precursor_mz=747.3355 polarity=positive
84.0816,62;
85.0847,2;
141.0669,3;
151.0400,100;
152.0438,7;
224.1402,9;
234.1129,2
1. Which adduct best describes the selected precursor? [2M+H]+
2. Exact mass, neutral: 373.1638
3. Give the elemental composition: C19H23N3O5
4. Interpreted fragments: 224.1402 C11H18N3O2+, 151.0400 C8H7O3+, 141.0669 C6H9N2O2+, 84.0816 C5H10N+
5. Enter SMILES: COc1ccc(C(=O)N2CCCCC2c2nnc(C3CCCO3)o2)c(O)c1
6. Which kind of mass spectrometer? Bruker timsTOF Pro 2
7. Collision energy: 60 eV
8. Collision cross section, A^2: 266.9
